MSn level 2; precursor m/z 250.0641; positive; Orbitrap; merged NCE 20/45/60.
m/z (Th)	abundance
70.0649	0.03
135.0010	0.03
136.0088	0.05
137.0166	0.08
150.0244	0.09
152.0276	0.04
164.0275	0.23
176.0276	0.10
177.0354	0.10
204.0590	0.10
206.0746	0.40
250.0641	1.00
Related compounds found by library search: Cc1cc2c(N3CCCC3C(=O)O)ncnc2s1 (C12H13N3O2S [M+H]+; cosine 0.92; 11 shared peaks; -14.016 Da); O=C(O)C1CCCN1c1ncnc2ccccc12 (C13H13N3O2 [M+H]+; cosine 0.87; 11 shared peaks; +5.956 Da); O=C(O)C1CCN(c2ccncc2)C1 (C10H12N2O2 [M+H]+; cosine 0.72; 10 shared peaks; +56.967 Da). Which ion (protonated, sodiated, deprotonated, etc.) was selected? [M+H]+. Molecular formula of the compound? C11H11N3O2S. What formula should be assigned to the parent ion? C11H12N3O2S+. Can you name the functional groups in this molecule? carboxylic acid, pyrrolidine, thiophene, pyrimidine. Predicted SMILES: O=C(O)C1CCCN1c1ncnc2sccc12.
